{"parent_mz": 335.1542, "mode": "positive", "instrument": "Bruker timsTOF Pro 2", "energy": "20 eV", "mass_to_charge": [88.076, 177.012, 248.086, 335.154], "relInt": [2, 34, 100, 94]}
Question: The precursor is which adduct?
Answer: [M+H]+
Question: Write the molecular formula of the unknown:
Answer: C16H22N4O2S
Question: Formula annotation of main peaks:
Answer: 248.086 C12H14N3OS+; 177.012 C8H5N2OS+
Question: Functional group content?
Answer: amide, tertiary amine, morpholine, thiophene, pyrazole
Question: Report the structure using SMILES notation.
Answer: CC(C)(CNC(=O)c1c[nH]nc1-c1ccsc1)N1CCOCC1
